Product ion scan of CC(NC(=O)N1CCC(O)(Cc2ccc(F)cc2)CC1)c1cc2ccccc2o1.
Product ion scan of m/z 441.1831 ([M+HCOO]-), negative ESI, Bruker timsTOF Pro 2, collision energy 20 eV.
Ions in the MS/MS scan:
tall [> 30 %]	285.125 [C16H17N2O3-]; 395.177 [C23H24FN2O3-]; 203.082 [C11H11N2O2-]
medium [5–30 %]	267.114 [C16H15N2O2-]
CCS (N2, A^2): 221.2
